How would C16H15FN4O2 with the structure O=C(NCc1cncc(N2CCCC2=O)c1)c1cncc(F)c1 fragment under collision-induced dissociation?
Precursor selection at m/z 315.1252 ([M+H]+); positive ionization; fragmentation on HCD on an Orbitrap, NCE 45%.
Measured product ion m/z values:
175.0866 → 100.0 C10H11N2O+, 315.1251 → 10.5 C16H16FN4O2+, 124.0192 → 6.0 C6H3FNO+, 147.0916 → 5.5 C9H11N2+, 133.0760 → 4.5 C8H9N2+, 148.0757 → 3.1
